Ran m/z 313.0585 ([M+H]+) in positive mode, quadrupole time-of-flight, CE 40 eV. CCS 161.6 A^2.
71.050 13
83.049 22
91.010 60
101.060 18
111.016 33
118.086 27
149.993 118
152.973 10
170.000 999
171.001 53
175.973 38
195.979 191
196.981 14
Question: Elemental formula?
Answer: C9H11F3N4O3S
Question: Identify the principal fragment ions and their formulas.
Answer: 195.979 C4HF3N3OS+, 149.993 C3H2F2N3S+
Question: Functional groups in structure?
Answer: alcohol; urea; trifluoromethyl
Question: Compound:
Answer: 3-[3-(hydroxymethyl)oxolan-3-yl]-1-[5-(trifluoromethyl)-1,3,4-thiadiazol-2-yl]urea
Question: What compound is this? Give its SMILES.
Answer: O=C(Nc1nnc(C(F)(F)F)s1)NC1(CO)CCOC1
